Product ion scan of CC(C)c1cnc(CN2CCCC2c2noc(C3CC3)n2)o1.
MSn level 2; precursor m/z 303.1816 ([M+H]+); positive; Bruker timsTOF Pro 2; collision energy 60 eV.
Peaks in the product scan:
dominant, 30-100%: 68.050 [C4H6N+]	69.034	70.065 [C4H8N+]	77.039	79.054	80.049 [C5H6N+]	81.057 [C5H7N+]	82.065 [C5H8N+]	94.065 [C6H8N+]	96.081 [C6H10N+]	124.076 [C7H10NO+] | intermediate, 5-30%: 124.087 [C6H10N3+]
Ion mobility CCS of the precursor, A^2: 176.8
